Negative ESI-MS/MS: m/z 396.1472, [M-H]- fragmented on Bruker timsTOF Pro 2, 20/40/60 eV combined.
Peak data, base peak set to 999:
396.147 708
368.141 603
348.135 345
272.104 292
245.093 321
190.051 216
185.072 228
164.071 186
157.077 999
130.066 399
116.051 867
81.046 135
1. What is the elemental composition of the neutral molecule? C20H20FN5O3
2. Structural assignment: Cc1c(NC(=O)C2CC(=O)N(Cc3ccco3)C2)nnn1Cc1ccccc1F
